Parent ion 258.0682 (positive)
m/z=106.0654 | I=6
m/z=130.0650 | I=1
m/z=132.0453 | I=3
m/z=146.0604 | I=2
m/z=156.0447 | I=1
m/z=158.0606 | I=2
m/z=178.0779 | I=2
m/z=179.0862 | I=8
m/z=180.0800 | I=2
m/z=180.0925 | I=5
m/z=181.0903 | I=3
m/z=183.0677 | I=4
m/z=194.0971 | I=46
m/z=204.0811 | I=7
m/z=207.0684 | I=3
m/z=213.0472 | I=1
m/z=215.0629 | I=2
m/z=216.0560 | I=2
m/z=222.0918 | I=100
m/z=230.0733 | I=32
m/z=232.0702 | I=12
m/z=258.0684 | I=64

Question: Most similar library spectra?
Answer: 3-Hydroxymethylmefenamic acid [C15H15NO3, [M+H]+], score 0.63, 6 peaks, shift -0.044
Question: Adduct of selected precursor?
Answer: [M+H-CH3OH]+
Question: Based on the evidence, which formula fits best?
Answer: C16H16ClNO2
Question: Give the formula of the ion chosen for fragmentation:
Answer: C15H13ClNO+
Question: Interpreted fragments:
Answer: 230.0733 C14H13ClN+, 222.0918 C15H12NO+, 194.0971 C14H12N+
Question: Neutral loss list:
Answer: CO (carbon monoxide) to 230.0733, ClH (hydrogen chloride) to 222.0918
Question: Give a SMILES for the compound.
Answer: COCc1cccc(NC(=O)Cc2ccccc2Cl)c1
Question: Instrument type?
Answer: Bruker timsTOF Pro 2
Question: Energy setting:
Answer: 20 eV
Question: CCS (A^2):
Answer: 163.4
